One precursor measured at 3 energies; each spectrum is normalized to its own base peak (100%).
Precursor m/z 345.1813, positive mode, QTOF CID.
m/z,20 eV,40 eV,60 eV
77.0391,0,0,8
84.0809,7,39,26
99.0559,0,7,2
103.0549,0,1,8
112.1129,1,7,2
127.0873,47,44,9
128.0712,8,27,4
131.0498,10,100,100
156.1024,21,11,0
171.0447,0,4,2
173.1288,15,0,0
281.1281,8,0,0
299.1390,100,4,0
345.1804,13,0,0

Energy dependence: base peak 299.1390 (C17H19N2O3+) at low CE -> 131.0498 (C9H7O+) at high CE.
1. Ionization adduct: [M+H]+
2. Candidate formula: C19H24N2O4
3. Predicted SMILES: CCOC(=O)N1CCC(NC(=O)CCc2cc3ccccc3o2)CC1
